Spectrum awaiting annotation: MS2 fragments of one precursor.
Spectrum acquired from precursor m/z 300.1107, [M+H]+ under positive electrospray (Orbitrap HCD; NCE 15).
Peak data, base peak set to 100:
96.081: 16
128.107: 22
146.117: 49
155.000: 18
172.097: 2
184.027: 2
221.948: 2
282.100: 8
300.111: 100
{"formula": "C13H18ClN3O3", "smiles": "COCC1(O)CCN(C(=O)Nc2ccc(Cl)cn2)CC1"}
